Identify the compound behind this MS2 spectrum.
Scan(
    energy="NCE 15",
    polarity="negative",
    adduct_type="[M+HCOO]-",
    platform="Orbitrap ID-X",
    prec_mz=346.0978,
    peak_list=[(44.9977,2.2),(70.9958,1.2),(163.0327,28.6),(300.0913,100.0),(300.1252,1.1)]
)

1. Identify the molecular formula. C14H15N5OS
2. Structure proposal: Cc1nc(-n2cccc2)sc1C(=O)NCCn1cccn1
